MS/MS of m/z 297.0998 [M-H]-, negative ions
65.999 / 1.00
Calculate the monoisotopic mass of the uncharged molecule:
298.1066
Formula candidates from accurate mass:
C15H14N4O3 (+1.6 ppm), C9H15N8O2P (+5.1 ppm), C12H20F2O4S (+6.8 ppm); 37 CHNOPSFCl formulas within 10 ppm
Predicted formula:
C15H14N4O3
Calculated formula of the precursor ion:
C15H13N4O3-
Which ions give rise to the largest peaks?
65.999 C3NO-
Structure, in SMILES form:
COc1cc(C(=O)Nc2cn(-c3ccccc3)nc2C)on1
Instrument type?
Bruker timsTOF Pro 2
CE:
60 eV
Collision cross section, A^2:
175.2
